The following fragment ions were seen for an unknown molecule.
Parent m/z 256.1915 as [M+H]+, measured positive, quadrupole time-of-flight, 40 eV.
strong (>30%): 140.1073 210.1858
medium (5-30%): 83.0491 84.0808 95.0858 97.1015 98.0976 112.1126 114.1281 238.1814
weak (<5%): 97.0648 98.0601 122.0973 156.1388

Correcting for [M+H]+, the parent compound comes out at 256.1915 - 1.0073 = 255.1842 Da.
Mass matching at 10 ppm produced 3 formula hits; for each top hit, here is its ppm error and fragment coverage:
C14H25NO3 +3.1 ppm, 97%
C12H22FN5 -6.7 ppm, 23%
C7H22FN7O2 +9.1 ppm, 6%
Since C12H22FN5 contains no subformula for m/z 238.1814, and C14H25NO3 yields C14H24NO2+, the latter is preferred.
The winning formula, C14H25NO3, shows a +3.1 ppm deviation and RDBE 3.
Here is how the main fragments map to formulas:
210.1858 C13H24NO+, loss of formic acid (or H2O + CO) (CH2O2)
140.1073 C8H14NO+, loss of C6H12O2
114.1281 C7H16N+, loss of C7H10O3
112.1126 C7H14N+, loss of C7H12O3
98.0976 C6H12N+, loss of C8H14O3
97.1015 C7H13+, loss of C7H13NO3
84.0808 C5H10N+, loss of C9H16O3; tetrahydropyridinium (piperidine type)
Pretty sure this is 5-(3-ethylpiperidin-1-yl)-3,3-dimethyl-5-oxopentanoic acid, C14H25NO3, SMILES CCC1CCCN(C(=O)CC(C)(C)CC(=O)O)C1.
